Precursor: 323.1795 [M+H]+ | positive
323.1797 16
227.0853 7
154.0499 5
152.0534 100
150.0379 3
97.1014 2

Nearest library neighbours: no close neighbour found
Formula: C17H26N2O2S
Structural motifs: amide; thiazole
Give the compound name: N-[cyclopropyl(4-methyl-1,3-thiazol-2-yl)methyl]-2-[(3-methylcyclohexyl)oxy]acetamide
What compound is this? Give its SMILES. C1(C(NC(=O)COC2CCCC(C)C2)c2nc(C)cs2)CC1
MS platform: Bruker timsTOF Pro 2
Collision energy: 20 eV
Collision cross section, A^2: 183.3
